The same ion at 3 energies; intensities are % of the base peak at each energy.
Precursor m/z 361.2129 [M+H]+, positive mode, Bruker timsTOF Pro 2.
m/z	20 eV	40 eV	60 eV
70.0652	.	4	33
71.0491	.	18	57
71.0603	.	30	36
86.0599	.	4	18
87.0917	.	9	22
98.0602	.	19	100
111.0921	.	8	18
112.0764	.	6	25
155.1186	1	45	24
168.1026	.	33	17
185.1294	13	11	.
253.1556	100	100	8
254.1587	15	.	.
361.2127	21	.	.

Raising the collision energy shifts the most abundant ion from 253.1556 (C13H21N2O3+) to 98.0602 (C5H8NO+).
Which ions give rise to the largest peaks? 253.1556 C13H21N2O3+, 185.1294 C9H17N2O2+, 168.1026 C9H14NO2+, 155.1186 C8H15N2O+, 112.0764 C6H10NO+, 111.0921 C6H11N2+, 98.0602 C5H8NO+, 87.0917 C4H11N2+. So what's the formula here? C20H28N2O4. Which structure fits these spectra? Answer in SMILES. Cc1ccccc1OCCCC(=O)N1CCN(C(=O)C2CCCO2)CC1. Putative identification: 4-(2-methylphenoxy)-1-[4-(oxolane-2-carbonyl)piperazin-1-yl]butan-1-one.
